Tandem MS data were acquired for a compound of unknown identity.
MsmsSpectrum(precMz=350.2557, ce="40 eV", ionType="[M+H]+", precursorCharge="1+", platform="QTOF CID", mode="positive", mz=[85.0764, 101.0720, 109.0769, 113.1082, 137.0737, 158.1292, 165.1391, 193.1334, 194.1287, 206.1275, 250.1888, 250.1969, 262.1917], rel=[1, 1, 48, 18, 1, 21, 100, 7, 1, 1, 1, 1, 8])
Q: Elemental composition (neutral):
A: C18H31N5O2
Q: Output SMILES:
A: Cc1nn(CC(C)C)c(C)c1CC(=O)N1CCCN(CC(N)=O)CC1
Q: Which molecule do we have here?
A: 2-(4-{2-[3,5-dimethyl-1-(2-methylpropyl)-1H-pyrazol-4-yl]acetyl}-1,4-diazepan-1-yl)acetamide
